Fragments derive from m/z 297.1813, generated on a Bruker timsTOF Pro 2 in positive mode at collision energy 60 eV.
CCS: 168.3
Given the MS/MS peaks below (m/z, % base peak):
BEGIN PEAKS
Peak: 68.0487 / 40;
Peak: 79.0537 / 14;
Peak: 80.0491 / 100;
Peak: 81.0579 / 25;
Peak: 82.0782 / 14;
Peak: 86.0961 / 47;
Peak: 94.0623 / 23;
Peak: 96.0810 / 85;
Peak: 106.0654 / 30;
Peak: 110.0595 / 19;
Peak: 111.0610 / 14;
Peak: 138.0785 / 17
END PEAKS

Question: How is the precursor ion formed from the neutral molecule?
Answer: [M+H]+
Question: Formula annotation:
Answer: C15H24N2O4
Question: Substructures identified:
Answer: carboxylic acid, amide
Question: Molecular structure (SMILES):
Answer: CCC(C)C(NC(=O)C(C)Cc1c(C)noc1C)C(=O)O
